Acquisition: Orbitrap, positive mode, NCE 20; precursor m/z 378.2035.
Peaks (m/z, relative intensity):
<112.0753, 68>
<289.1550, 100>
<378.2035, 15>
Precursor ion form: [M+H]+. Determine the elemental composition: C19H27N3O5. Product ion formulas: 289.1550 C16H21N2O3+, 112.0753 C6H10NO+. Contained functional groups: carboxylic acid; amide; methoxy; urea; benzene ring; piperidine. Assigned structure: COc1cc(C(=O)O)ccc1CCNC(=O)C1CCN(C(=O)N(C)C)CC1.
